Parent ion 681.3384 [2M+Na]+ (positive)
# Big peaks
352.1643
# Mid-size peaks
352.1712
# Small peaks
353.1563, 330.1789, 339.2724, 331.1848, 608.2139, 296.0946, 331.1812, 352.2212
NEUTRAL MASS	329.1739
FORMULA	C18H23N3O3
FRAGMENTS	352.1643 C18H23N3NaO3+
INSTRUMENT	Bruker timsTOF Pro 2
COLLISION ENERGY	20 eV
CCS	247.0
